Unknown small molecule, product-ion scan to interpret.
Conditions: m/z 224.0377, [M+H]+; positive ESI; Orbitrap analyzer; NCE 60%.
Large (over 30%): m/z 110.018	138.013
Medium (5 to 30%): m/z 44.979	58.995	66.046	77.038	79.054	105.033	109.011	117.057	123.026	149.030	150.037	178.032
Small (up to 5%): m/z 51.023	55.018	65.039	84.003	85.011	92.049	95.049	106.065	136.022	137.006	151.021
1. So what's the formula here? C10H9NO3S
2. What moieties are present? carboxylic acid, furan, thiazole
3. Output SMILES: c1ccc(-c2nc(CC(=O)O)sc2C)o1
